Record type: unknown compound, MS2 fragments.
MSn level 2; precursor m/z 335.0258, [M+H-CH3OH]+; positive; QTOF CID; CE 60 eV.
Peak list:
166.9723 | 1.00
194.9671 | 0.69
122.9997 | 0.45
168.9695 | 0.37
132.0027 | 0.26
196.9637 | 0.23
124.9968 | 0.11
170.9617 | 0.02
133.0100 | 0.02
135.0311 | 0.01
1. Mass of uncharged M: 366.0441
2. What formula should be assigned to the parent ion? C15H12ClN2O3S+
3. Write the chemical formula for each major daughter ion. 194.9671 C9H4ClOS+; 166.9723 C8H4ClS+; 132.0027 C8H4S+
4. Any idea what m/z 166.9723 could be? C8H4ClS+
5. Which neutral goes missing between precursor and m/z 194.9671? C6H8N2O2
6. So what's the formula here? C16H15ClN2O4S
7. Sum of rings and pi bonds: 10
8. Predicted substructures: ester, amide, lactam, methoxy, benzene ring, piperazine, thiophene
9. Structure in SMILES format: COC(=O)CC1C(=O)NCCN1C(=O)c1sc2ccccc2c1Cl
